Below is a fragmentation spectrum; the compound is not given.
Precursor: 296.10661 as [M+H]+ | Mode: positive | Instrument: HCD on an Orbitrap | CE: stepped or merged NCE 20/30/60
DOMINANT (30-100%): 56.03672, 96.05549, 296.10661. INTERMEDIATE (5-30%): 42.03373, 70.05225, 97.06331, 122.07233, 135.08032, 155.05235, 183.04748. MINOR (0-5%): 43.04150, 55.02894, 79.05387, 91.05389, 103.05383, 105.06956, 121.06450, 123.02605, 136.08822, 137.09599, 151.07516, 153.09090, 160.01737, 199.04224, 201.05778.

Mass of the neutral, [M+H]+ basis: 296.10661 - 1.0073 = 295.0993 Da
Even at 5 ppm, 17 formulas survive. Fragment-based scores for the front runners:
C11H11F2N7O +0.1 ppm, 93%
C13H17N3O3S +0.9 ppm, 100%
C10H18FN3O4S -3.0 ppm, 99%
C8H12F3N7O2 -3.8 ppm, 84%
C8H18ClN7OS +3.8 ppm, 96%
Highest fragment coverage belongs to C13H17N3O3S, which deviates by +0.9 ppm and has RDBE 7.
Given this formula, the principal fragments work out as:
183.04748 C9H11O2S+, loss of C4H7N3O
155.05235 C8H11OS+, loss of C5H7N3O2
135.08032 C9H11O+, loss of C4H7N3O2S
97.06331 C4H7N3+, loss of C9H11O3S
96.05549 C4H6N3+, loss of C9H12O3S
The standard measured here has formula C13H17N3O3S and structure COc1cc(C)c(S(=O)(=O)Nc2cn[nH]c2C)cc1C.
